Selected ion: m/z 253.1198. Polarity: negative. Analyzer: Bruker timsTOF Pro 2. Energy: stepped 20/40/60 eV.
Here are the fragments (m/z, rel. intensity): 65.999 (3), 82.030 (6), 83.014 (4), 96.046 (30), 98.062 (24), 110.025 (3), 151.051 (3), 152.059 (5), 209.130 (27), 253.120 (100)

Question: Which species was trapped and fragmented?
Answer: [M-H]-
Question: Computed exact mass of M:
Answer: 254.1267
Question: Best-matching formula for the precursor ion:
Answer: C12H17N2O4-
Question: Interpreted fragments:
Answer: 209.130 C11H17N2O2-; 98.062 C5H8NO-; 96.046 C5H6NO-
Question: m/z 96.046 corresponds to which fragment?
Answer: C5H6NO-
Question: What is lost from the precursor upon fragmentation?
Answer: CO2 (carbon dioxide) to 209.130
Question: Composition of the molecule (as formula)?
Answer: C12H18N2O4
Question: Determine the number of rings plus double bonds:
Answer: 5
Question: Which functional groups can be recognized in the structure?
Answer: carboxylic acid; amide
Question: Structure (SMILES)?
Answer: CCC(C)C(NC(=O)c1c(C)noc1C)C(=O)O
